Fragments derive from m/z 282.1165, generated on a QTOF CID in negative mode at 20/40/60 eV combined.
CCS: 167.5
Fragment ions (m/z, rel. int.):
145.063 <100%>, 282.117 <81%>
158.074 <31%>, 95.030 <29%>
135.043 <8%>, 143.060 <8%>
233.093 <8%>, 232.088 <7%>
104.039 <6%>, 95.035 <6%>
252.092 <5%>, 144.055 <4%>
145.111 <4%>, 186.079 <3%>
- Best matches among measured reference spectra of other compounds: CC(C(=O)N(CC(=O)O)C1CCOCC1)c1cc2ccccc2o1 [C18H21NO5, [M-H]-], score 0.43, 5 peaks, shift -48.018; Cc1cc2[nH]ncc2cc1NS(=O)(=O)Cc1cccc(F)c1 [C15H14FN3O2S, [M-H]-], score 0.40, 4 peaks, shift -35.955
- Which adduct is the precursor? [M-H]-
- what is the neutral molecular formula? C15H14FN5
- Which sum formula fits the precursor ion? C15H13FN5-
- Structure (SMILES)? Cc1nnnn1-c1cccc(NCc2ccccc2F)c1
